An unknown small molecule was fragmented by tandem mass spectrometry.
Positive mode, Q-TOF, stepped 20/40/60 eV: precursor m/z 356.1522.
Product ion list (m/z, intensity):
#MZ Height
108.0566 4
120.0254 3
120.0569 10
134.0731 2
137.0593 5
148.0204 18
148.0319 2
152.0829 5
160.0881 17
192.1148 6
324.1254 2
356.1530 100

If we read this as [M+H]+, the neutral should be 356.1522 - 1.0073 = 355.1449 Da.
formula_candidates=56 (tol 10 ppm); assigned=C18H18FN5O2; error=+1.3 ppm; rdbe=12
Formulas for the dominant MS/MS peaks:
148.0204 C8H3FNO+, loss of C10H16N4O
120.0254 C7H3FN+, loss of C11H16N4O2
Identified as COC1CC(CNC(=O)c2ccc(F)c(C#N)c2)N(c2ccncn2)C1 (molecular formula C18H18FN5O2).
